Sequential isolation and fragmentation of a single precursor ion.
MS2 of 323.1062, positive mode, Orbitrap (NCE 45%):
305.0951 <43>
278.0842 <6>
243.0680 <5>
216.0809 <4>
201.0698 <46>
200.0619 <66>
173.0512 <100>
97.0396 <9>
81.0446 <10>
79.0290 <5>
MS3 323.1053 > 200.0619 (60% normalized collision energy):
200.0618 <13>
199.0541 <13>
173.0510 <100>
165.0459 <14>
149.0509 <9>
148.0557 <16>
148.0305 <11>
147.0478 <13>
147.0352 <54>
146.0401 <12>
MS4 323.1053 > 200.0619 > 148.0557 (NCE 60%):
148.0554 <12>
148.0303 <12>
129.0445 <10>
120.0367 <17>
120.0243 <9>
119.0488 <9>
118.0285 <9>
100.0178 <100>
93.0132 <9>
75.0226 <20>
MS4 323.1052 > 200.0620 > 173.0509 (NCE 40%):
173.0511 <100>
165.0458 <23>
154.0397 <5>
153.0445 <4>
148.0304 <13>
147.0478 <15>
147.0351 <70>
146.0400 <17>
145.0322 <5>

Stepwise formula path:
C16H12FN6O+ -(C5H5N3O)-> C11H7FN3+ -(C2N2)-> C9H7FN+
C16H12FN6O+ -(C5H5N3O)-> C11H7FN3+ -(CHN)-> C10H6FN2+
- The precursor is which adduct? [M+H]+
- Best-fit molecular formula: C16H11FN6O
- Putative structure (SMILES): c1ccn2c1c(NNC(=O)c1cnccn1)nc1cc(F)ccc12
